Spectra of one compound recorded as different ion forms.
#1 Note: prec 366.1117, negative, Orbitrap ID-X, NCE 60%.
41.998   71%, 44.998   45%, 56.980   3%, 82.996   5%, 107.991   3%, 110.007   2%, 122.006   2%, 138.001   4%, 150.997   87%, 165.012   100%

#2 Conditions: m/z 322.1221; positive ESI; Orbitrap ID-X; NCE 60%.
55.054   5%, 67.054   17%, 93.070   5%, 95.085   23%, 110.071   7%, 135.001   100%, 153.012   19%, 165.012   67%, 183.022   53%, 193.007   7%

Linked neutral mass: 321.1135 from 366.1117 as [M+HCOO]-; 321.1148 from 322.1221 as [M+H]+
Q: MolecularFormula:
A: C15H19N3O3S
Q: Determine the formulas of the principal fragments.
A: from the [M+HCOO]- precursor, 165.012 C7H5N2OS-, 150.997 C6H3N2OS-, 41.998 CNO-
Q: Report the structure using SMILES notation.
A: O=C(Cn1cnc2sccc2c1=O)NCC1(O)CCCCC1
